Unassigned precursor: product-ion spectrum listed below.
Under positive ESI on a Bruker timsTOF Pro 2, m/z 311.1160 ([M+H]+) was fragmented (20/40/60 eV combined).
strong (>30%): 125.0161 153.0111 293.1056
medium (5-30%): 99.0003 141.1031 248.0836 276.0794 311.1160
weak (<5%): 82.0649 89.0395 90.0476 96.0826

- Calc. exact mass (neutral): 310.1084
- Formula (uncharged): C15H19ClN2O3
- Which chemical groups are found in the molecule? amide; alcohol; benzene ring; piperidine; aryl chloride
- Predicted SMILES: Cc1ccc(Cl)cc1C(=O)N1CCCC(O)(CC(N)=O)C1
